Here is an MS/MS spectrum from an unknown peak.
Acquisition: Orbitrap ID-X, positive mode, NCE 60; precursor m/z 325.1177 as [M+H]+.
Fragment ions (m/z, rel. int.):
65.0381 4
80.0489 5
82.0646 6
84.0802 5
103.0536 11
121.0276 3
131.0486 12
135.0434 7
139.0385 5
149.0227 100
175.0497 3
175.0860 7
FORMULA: C18H16N2O4
SMILES: N#Cc1c(N2CCCCC2)cc(-c2ccc3c(c2)OCO3)oc1=O
